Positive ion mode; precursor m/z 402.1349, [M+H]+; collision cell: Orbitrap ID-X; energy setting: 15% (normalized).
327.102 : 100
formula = C24H19NO5
groups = carboxylic acid, amide, benzene ring, furan
smiles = c1cccc(COc2ccc3oc(-c4ccccc4)c(C(=O)NCC(=O)O)c3c2)c1
